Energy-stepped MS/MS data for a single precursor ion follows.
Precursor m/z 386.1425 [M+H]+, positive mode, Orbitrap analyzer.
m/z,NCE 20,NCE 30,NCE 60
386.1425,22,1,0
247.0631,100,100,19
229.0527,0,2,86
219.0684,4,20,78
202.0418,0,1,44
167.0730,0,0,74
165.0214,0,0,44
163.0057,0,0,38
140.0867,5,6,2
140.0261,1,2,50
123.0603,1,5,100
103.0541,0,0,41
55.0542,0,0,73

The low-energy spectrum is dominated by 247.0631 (C13H12ClN2O+), the high-energy spectrum by 123.0603 (C8H8F+).
{"fragments": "247.0631 C13H12ClN2O+; 229.0527 C13H10ClN2+; 219.0684 C12H12ClN2+; 202.0418 C12H9ClN+; 167.0730 C12H9N+; 165.0214 C8H6ClN2+; 163.0057 C8H4ClN2+; 140.0261 C7H7ClN+", "formula": "C21H21ClFN3O", "smiles": "C1CC(C(=O)NCCc2ccccc2F)CCN1c1ccc(Cl)cc1C#N"}
